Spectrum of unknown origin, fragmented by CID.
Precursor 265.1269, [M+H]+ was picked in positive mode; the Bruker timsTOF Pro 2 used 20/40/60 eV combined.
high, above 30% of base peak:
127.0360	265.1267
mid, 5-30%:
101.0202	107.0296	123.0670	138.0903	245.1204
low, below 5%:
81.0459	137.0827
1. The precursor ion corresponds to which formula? C13H15F2N4+
2. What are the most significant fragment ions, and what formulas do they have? 245.1204 C13H14FN4+, 138.0903 C6H10N4+, 137.0827 C6H9N4+, 127.0360 C7H5F2+, 123.0670 C5H7N4+, 107.0296 C7H4F+
3. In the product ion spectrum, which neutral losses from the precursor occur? FH (hydrogen fluoride) to 245.1204
4. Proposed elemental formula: C13H14F2N4
5. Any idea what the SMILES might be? Cn1c(NCc2ccc(F)c(F)c2)nnc1C1CC1
6. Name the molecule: 5-cyclopropyl-N-[(3,4-difluorophenyl)methyl]-4-methyl-4H-1,2,4-triazol-3-amine
